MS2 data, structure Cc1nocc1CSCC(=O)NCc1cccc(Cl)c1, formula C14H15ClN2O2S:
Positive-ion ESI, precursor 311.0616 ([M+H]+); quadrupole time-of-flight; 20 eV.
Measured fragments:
HIGH [over 30%]: m/z 96.045 [C5H6NO+]
MID [5 to 30%]: m/z 68.050 [C4H6N+], 125.016 [C7H6Cl+], 311.063 [C14H16ClN2O2S+]
LOW [up to 5%]: m/z 142.043 [C7H9ClN+]
